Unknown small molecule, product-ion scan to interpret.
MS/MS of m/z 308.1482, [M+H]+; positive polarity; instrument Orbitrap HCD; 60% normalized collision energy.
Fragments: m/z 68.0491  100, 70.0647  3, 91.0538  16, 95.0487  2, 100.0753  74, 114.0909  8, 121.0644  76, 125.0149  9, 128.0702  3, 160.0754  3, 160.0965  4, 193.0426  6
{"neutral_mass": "307.1420", "fragments": "121.0644 C8H9O+, 100.0753 C5H10NO+, 68.0491 C4H6N+", "formula": "C16H21NO5", "groups": "ester, amide, methoxy, benzene ring, pyrrolidine", "smiles": "COC(=O)C1CC(OC)CN1C(=O)Cc1cccc(OC)c1"}
